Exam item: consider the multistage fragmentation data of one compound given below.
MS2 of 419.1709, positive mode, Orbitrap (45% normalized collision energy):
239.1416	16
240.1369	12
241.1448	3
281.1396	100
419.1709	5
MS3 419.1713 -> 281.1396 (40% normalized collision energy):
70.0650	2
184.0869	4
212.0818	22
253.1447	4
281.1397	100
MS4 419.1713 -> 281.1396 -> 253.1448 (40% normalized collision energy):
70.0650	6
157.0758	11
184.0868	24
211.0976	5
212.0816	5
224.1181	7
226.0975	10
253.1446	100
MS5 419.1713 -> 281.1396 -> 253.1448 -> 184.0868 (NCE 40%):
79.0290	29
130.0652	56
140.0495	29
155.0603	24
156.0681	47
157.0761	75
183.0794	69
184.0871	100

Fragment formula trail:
C23H23N4O4+ -(C7H6O3)-> C16H17N4O+ -(CO)-> C15H17N4+ -(C4H7N)-> C11H10N3+
{"adduct": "[M+H]+", "formula": "C23H22N4O4", "smiles": "O=C(COc1ccc2c(c1)OCO2)Nc1ccc(-c2ccc(N3CCCC3)nn2)cc1"}
